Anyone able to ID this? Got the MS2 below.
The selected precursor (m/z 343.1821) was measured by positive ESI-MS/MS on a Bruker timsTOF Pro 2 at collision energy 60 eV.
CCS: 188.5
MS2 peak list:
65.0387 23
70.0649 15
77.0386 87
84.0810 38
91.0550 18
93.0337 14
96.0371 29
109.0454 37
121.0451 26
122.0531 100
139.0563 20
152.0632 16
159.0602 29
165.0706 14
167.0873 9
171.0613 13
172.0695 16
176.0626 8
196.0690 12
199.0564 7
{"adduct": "[M+H]+", "formula": "C20H23FN2O2", "smiles": "CC(NC1CCCN(C)C1=O)c1ccc(Oc2ccccc2)c(F)c1"}
